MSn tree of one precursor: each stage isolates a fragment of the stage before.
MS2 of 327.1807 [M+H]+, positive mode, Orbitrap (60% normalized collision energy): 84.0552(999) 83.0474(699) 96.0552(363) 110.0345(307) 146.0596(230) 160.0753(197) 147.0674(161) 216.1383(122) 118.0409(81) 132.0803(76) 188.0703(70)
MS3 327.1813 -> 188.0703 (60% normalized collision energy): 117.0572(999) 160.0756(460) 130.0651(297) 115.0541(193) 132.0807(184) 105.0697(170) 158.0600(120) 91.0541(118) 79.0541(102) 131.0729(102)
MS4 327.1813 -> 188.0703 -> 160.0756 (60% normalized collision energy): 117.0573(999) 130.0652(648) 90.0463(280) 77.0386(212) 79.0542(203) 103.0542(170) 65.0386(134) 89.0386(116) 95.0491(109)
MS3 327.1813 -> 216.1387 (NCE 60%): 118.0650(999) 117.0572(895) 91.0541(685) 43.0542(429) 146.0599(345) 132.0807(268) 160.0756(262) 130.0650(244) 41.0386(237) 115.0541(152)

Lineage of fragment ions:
C18H23N4O2+ -(C7H13N3)-> C11H10NO2+ -(CO)-> C10H10NO+
C18H23N4O2+ -(C4H5N3O)-> C14H18NO+
- So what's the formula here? C18H22N4O2
- SMILES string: [nH]1ccnc1NC(=O)COc1cccc2c1ccn2CCC(C)C
